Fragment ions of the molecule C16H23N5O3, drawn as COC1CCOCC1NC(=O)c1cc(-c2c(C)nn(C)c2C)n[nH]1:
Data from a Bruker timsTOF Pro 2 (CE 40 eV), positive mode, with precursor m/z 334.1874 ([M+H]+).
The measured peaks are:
strong (>30%): 203.0932 [C10H11N4O+] 147.0920
medium (5-30%): 132.0685 175.0874
weak (<5%): 106.0655 131.0619 146.0841 77.0393 79.0548 [C6H7+]
CCS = 192.6
